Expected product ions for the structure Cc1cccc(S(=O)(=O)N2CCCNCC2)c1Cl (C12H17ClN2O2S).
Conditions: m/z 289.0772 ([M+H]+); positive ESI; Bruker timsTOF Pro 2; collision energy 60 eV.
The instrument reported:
tall, above 30% of base peak: 99.093, 125.016
medium, 5-30%: 85.077, 89.040, 99.001
short, below 5%: 68.050, 70.066, 90.048
CCS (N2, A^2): 161.7
